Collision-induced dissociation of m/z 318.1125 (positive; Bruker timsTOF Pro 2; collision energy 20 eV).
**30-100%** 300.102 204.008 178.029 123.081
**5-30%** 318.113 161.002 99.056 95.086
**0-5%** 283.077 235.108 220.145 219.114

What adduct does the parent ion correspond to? [M+H]+. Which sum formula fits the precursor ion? C12H20N3O5S+. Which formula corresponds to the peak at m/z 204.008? C5H6N3O4S+. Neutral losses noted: H2O (water) to 300.102. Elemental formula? C12H19N3O5S. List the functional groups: carboxylic acid; aniline nitrogen; sulfonamide. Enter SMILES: Nc1noc(C)c1S(=O)(=O)NC1CCCCCC1C(=O)O.
